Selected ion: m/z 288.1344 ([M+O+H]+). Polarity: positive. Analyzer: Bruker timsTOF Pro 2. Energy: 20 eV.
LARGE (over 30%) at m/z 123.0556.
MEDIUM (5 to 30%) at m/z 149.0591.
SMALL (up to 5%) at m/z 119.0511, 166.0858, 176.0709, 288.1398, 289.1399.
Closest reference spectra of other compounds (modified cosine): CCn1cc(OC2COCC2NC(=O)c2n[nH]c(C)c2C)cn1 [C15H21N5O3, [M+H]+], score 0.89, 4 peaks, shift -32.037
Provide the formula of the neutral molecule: C15H17N3O2
Ion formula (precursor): C15H18N3O3+
Annotate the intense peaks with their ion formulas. 123.0556 C6H7N2O+
Groups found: tertiary amine; benzene ring
Suggested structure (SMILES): c1ccc2c(c1)CN(Cc1nc(C3CC3)no1)CCO2
